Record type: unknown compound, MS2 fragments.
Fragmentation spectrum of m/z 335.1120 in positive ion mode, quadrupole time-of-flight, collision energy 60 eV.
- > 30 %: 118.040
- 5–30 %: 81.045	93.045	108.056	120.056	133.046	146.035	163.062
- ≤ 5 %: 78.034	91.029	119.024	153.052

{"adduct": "[M+H]+", "neutral_mass": "334.1041", "precursor_ion": "C16H14F3N4O+", "fragments": "163.062 C7H7N4O+; 146.035 C7H4N3O+; 120.056 C6H6N3+; 118.040 C6H4N3+", "formula": "C16H13F3N4O", "rdbe": "11", "groups": "amide, benzene ring, pyridine, trifluoromethyl", "smiles": "CC(NC(=O)c1ccc2nncn2c1)c1cccc(C(F)(F)F)c1"}
